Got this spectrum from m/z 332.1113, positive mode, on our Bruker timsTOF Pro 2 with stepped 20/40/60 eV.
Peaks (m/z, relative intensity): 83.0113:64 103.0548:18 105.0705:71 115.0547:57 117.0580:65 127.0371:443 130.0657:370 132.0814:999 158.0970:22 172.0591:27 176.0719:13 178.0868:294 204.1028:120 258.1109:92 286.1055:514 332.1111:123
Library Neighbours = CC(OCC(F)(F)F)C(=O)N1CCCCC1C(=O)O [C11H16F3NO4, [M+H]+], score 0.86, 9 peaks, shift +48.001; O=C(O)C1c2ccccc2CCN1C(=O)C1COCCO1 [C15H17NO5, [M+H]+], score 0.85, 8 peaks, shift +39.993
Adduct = [M+H]+
Candidate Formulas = C15H16F3NO4 (+2.7 ppm), C9H19ClFN5O5 (-5.6 ppm), C18H15F2NO3 (+6.1 ppm), C11H23Cl2N3O4 (-7.7 ppm); 64 CHNOPSFCl formulas within 10 ppm
Formula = C15H16F3NO4
Neutral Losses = CH2O2 (formic acid (or H2O + CO)) to 286.1055
Rdbe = 7
Smiles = CC(OCC(F)(F)F)C(=O)N1Cc2ccccc2CC1C(=O)O
Name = 2-[2-(2,2,2-trifluoroethoxy)propanoyl]-1,2,3,4-tetrahydroisoquinoline-3-carboxylic acid
